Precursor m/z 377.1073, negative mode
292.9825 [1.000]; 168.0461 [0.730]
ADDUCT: [M+Cl]-
NEUTRAL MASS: 342.1380
FORMULA: C19H19FN2O3
FRAGMENTS: 168.0461 C8H7FNO2-
SMILES: O=C(COc1ccc(F)cc1)NC1CCC(=O)NC1c1ccccc1
NAME: rac-2-(4-fluorophenoxy)-N-[(2R,3S)-6-oxo-2-phenylpiperidin-3-yl]acetamide
INSTRUMENT: Orbitrap ID-X
COLLISION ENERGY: NCE 20
